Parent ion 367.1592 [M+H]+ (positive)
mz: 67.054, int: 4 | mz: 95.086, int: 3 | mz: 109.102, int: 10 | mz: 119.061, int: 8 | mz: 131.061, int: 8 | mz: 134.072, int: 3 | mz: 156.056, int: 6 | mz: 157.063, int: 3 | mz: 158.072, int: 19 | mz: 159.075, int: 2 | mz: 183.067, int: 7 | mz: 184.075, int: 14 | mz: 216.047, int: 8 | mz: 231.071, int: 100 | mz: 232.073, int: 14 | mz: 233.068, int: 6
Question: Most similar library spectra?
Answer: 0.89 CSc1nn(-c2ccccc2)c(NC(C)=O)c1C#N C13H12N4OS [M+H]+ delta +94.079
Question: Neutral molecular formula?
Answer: C20H22N4OS
Question: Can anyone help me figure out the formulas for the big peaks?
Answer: 231.071 C11H11N4S+; 183.067 C10H7N4+; 109.102 C8H13+; 67.054 C5H7+
Question: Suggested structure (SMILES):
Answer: CSc1nn(-c2ccccc2)c(NC(=O)CC2CC3CCC2C3)c1C#N
Question: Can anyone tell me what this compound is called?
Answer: 2-{bicyclo[2.2.1]heptan-2-yl}-N-[4-cyano-3-(methylsulfanyl)-1-phenyl-1H-pyrazol-5-yl]acetamide
Question: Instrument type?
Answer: Bruker timsTOF Pro 2
Question: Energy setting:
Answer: 40 eV
Question: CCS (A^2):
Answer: 193.4
